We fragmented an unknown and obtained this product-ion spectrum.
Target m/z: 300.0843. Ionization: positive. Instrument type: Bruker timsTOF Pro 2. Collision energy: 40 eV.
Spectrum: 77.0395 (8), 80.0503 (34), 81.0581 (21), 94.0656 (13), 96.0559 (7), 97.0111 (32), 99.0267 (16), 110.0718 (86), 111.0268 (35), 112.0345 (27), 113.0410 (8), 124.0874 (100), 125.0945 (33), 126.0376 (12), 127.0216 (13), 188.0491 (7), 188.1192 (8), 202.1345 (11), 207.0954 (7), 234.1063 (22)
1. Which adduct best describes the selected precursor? [M+H]+
2. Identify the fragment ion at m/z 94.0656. C6H8N+
3. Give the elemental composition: C12H17N3O2S2
4. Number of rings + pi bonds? 6
5. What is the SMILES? Cc1cc(S(=O)(=O)Nc2cc(C(C)C)n[nH]2)sc1C
